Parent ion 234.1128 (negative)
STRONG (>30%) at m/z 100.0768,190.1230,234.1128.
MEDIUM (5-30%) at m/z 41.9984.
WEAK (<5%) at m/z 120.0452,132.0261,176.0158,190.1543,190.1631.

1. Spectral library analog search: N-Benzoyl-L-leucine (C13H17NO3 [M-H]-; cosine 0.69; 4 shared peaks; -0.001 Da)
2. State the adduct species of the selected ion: [M-H]-
3. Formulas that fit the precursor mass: C8H18ClN5O (+0.4 ppm), C7H18N5O2P (+1.1 ppm), C11H19F2NS (-2.3 ppm), C13H17NO3 (-3.3 ppm), C6H14FN7O2 (+3.3 ppm)
4. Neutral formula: C13H17NO3
5. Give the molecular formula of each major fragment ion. 190.1230 C12H16NO-; 100.0768 C5H10NO-; 41.9984 CNO-
6. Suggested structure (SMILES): CC(C)(C)C(=O)NCc1ccc(C(=O)O)cc1
7. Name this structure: 4-[(2,2-DIMETHYLPROPANAMIDO)METHYL]BENZOIC ACID
8. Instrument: Orbitrap ID-X
9. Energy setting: merged NCE 20/30/60
